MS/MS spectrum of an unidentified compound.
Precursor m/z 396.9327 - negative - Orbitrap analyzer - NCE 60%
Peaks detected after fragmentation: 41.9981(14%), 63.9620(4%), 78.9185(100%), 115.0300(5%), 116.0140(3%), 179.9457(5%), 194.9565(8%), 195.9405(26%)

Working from [M-H]-: M = 396.9327 + 1.0073 = 397.9400 Da.
The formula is C14H11BrN2O3S2 (+1.3 ppm, RDBE 10).
Major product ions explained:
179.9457 C7H3BrN-, loss of C7H7NO3S2
78.9185 Br-, loss of C14H10N2O3S2; bromide
63.9620 O2S-, loss of C14H10BrN2OS
41.9981 CNO-, loss of C13H10BrNO2S2; cyanate
Proposed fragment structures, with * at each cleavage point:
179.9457 *c1cc(Br)cc(C#N)c1
It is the C14H11BrN2O3S2 compound drawn as O=C(Cc1ccsc1C)NS(=O)(=O)c1cc(Br)cc(C#N)c1.
